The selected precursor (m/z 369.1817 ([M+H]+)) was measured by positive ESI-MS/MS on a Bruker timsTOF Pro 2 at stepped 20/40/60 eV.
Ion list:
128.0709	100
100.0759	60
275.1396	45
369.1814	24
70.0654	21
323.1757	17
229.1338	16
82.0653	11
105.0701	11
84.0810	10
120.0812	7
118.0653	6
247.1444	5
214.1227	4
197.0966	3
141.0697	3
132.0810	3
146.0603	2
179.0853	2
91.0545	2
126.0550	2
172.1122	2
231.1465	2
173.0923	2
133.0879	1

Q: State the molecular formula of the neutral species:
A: C21H24N2O4
Q: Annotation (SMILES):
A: O=C(CN1CCCC1C(=O)O)NCc1ccccc1COc1ccccc1
